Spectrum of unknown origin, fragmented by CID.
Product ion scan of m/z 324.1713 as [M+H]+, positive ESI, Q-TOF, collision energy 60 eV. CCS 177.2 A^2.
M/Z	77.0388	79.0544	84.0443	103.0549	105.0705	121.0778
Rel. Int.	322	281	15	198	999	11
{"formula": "C19H21N3O2", "smiles": "Cc1ccccc1CNc1ccccc1NC(=O)C1CCC(=O)N1"}
